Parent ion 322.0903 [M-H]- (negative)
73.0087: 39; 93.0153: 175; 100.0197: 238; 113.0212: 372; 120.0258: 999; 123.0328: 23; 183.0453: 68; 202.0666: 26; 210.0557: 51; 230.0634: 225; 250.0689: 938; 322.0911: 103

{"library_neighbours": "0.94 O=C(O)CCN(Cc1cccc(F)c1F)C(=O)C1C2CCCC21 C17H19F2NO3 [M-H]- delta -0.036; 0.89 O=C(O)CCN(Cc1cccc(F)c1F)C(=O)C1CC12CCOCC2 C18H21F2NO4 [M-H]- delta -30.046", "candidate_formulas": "C16H15F2NO4 (+2.0 ppm), C12H20ClFN3O2P (+3.1 ppm), C10H16F2N5O3P (+5.2 ppm), C10H20ClF2NO6 (+8.8 ppm); 60 CHNOPSFCl formulas within 10 ppm", "formula": "C16H15F2NO4", "fragments": "250.0689 C13H10F2NO2-; 210.0557 C13H8NO2-; 120.0258 C7H3FN-; 113.0212 C6H3F2-; 73.0087 C6H-", "smiles": "O=C(O)CCN(Cc1cccc(F)c1F)C(=O)c1ccoc1C", "instrument": "Bruker timsTOF Pro 2", "collision_energy": "20/40/60 eV combined", "ccs": "173.7"}
